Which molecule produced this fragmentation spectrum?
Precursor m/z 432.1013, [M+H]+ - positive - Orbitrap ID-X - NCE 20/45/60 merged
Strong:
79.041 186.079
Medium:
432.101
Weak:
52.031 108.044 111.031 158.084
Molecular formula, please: C23H17N3O4S. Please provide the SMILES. CN1C(=O)c2cccc3c(S(=O)(=O)Nc4ccc(Oc5ccncc5)cc4)ccc1c23.
